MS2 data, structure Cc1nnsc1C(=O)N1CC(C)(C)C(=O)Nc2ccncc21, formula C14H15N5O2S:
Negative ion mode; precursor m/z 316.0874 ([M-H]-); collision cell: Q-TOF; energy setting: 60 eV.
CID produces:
70.9968:999 142.0407:316 144.0560:225 118.0413:216[C6H4N3-] 158.0714:88 156.0571:44[C9H6N3-] 131.0489:39 157.0632:35
